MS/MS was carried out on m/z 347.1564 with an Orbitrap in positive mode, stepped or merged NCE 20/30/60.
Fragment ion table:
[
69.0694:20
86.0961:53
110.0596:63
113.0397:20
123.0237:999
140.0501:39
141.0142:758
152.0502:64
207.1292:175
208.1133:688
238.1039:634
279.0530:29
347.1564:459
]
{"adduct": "[M+H]+", "neutral_mass": "346.1493", "precursor_ion": "C19H21F2N2O2+", "fragments": "208.1133 C12H15FNO+, 207.1292 C12H16FN2+, 123.0237 C7H4FO+", "formula": "C19H20F2N2O2", "rdbe": "10", "groups": "amide; benzene ring; aryl fluoride", "name": "2-fluoro-N-{3-[(2-fluorobenzoyl)amino]-2,2-dimethylpropyl}benzamide", "smiles": "CC(C)(CNC(=O)c1ccccc1F)CNC(=O)c1ccccc1F"}
